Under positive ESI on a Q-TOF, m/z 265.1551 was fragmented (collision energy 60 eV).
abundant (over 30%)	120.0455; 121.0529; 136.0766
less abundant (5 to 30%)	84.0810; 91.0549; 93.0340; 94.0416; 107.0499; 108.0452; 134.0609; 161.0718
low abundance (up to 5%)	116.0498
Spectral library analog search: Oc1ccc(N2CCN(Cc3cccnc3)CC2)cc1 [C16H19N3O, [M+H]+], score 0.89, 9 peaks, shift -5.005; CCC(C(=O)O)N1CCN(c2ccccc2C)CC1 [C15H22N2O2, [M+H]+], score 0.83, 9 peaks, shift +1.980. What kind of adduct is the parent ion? [M+H]+. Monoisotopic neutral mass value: 264.1474. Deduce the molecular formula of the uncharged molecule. C14H20N2O3. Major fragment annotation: 136.0766 C8H10NO+; 121.0529 C7H7NO+; 120.0455 C7H6NO+; 94.0416 C6H6O+; 93.0340 C6H5O+. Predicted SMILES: COC(=O)C(C)N1CCN(c2ccc(O)cc2)CC1.
